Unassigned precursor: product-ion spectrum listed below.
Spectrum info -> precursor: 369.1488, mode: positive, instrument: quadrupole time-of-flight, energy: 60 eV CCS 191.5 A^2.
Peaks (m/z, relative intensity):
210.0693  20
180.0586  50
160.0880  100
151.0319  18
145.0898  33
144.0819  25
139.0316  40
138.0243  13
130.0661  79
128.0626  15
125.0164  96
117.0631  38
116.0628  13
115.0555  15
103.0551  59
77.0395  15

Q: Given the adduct [M+H]+, what is the neutral mass? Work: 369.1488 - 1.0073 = 368.1415 Da.
Accurate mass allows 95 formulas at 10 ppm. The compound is C20H21ClN4O (+3.1 ppm, 12 rings plus double bonds).
Explaining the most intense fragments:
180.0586 C10H11ClN+, loss of C10H11N3O
139.0316 C8H8Cl+, loss of C12H14N4O
130.0661 C9H8N+, loss of C11H14ClN3O
125.0164 C7H6Cl+, loss of C13H16N4O; chlorobenzyl
103.0551 C8H7+, loss of C12H15ClN4O
Annotated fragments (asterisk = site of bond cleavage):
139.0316 *CC(*)c1ccc(Cl)cc1
125.0164 *C(*)c1ccc(Cl)cc1
Formula C20H21ClN4O - structure Cn1c(CN2CCOC(c3ccc(Cl)cc3)C2)nnc1-c1ccccc1.
